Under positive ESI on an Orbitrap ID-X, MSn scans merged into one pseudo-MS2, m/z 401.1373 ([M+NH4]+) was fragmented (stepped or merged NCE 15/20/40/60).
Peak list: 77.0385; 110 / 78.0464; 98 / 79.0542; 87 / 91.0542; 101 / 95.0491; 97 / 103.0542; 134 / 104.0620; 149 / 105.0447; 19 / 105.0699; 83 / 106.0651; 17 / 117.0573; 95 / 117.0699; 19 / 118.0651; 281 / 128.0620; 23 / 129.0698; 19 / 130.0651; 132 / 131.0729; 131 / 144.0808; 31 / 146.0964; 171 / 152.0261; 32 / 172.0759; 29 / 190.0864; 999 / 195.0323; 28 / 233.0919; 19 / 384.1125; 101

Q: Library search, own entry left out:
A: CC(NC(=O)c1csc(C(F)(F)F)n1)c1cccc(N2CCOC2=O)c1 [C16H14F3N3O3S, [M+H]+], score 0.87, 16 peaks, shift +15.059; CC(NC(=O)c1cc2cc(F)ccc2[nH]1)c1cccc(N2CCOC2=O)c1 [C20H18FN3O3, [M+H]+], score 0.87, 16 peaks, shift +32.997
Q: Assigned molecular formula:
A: C20H18ClN3O3
Q: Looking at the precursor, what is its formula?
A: C20H22ClN4O3+
Q: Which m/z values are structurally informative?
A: 91.0542 = benzyl/tropylium, 77.0385 = phenyl
Q: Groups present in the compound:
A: amide, carbamate, benzene ring, indole, aryl chloride
Q: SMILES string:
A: CC(NC(=O)c1cc2cc(Cl)ccc2[nH]1)c1cccc(N2CCOC2=O)c1
